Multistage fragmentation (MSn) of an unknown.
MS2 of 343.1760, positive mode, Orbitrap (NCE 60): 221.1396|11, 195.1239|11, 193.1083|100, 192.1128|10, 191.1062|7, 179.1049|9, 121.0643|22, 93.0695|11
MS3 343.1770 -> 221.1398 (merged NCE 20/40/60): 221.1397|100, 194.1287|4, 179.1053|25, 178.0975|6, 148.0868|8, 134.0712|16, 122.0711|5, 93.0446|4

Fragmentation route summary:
C18H23N4O3+ -(C7H6O2)-> C11H17N4O+
Which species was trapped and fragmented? [M+H]+
What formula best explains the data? C18H22N4O3
Structure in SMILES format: CC(Oc1ccccc1)C(=O)NCc1nccc(N2CCOCC2)n1
